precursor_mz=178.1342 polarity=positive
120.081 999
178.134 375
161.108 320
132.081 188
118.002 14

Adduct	[M+H]+
Neutral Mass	177.1266
Candidate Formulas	C10H15N3 (+1.8 ppm), C7H16FN3O (-4.6 ppm)
Formula	C10H15N3
Neutral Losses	H3N (ammonia) to 161.108
Class	Benzenoids > Benzene and substituted derivatives > Phenylmethylamines
Groups	primary amine; benzene ring
Smiles	CC(N)=NCc1cccc(CN)c1
Instrument	Orbitrap ID-X
Collision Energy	NCE 20%
